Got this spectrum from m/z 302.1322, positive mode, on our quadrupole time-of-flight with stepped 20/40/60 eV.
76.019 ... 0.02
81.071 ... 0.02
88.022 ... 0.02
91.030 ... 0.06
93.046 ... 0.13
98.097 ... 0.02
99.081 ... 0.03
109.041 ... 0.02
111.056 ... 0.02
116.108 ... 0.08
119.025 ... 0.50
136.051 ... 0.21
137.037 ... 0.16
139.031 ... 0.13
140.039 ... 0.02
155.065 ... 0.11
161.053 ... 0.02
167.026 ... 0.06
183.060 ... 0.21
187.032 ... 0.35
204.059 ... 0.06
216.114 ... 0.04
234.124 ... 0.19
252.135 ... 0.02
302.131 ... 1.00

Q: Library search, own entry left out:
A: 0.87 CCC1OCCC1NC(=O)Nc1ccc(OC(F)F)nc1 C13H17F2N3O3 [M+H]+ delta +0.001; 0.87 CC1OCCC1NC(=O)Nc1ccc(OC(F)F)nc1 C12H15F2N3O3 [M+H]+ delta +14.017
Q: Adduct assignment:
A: [M+H]+
Q: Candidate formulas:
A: C11H22F2NO4P (-1.8 ppm), C13H17F2N3O3 (+3.7 ppm), C15H24ClNOS (-5.9 ppm); 33 CHNOPSFCl formulas within 10 ppm
Q: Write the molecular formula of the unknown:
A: C13H17F2N3O3
Q: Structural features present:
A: urea, pyridine
Q: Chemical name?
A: 1-[6-(difluoromethoxy)pyridin-3-yl]-3-(2,2-dimethyloxolan-3-yl)urea
Q: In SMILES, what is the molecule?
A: CC1(C)OCCC1NC(=O)Nc1ccc(OC(F)F)nc1
